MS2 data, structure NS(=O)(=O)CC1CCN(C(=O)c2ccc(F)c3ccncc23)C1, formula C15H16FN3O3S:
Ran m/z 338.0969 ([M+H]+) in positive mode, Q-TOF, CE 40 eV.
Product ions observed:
SHORT (<5%): 161.0638; 338.0974 | MEDIUM (5-30%): 146.0405; 147.0481 | TALL (>30%): 174.0353; 176.0511
Collision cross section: 170.7
